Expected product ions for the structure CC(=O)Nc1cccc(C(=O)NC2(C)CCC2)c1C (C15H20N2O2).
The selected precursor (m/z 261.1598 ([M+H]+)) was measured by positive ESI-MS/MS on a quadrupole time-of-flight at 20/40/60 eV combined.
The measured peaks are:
[176.071,100] "C10H10NO2+"
[193.098,31] "C10H13N2O2+"
[108.081,22] "C7H10N+"
[134.061,19] "C8H8NO+"
[93.058,17] "C6H7N+"
[106.066,15] "C7H8N+"
[261.160,9] "C15H21N2O2+"
[150.092,9] "C9H12NO+"
CCS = 165.0
